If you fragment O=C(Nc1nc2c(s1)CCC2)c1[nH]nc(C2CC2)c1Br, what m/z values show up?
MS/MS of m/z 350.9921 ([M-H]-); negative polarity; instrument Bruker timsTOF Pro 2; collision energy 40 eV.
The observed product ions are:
over 30%: m/z 139.0340, 252.9738, 184.9720
5 to 30%: m/z 78.9198, 105.0466, 112.0225, 117.9297, 244.0555, 240.9443, 350.9920
up to 5%: m/z 97.0103, 138.0252
